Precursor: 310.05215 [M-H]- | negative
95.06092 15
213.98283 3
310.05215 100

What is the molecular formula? C14H15Cl2N3O
Product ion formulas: 95.06092 C5H7N2-
2D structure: Cc1cc(C)n(CCC(=O)Nc2cc(Cl)cc(Cl)c2)n1
What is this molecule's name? N-(3,5-dichlorophenyl)-3-(3,5-dimethyl-1H-pyrazol-1-yl)propanamide
Which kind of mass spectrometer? Orbitrap ID-X
Which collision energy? NCE 20%
